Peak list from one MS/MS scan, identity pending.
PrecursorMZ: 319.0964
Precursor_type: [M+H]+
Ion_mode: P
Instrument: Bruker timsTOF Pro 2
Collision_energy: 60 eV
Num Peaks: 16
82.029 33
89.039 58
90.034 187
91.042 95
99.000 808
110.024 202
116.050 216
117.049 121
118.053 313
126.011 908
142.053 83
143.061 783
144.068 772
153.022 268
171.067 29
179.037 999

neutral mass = 318.0884
fragments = 179.037 C9H8ClN2+, 144.068 C9H8N2+, 143.061 C9H7N2+
formula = C15H15ClN4O2
smiles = Cc1nc(C(=O)N(C)C(C)c2nc3cc(Cl)ccc3[nH]2)co1
name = N-[1-(5-chloro-1H-1,3-benzodiazol-2-yl)ethyl]-N,2-dimethyl-1,3-oxazole-4-carboxamide
